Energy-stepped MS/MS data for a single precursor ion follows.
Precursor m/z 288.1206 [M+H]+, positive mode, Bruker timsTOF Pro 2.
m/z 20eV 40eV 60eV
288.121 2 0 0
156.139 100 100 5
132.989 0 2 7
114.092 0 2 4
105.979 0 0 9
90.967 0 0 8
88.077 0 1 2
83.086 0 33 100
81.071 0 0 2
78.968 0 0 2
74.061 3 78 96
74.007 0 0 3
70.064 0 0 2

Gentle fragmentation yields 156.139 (C9H18NO+) as the main ion, while stronger fragmentation makes 83.086 (C6H11+) the main ion.
Q: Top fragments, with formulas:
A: 156.139 C9H18NO+; 83.086 C6H11+; 74.061 C3H8NO+
Q: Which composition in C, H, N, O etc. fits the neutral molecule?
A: C12H21N3OS2
Q: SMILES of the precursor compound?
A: CSc1nnc(CN(CCO)C2CCCCC2)s1
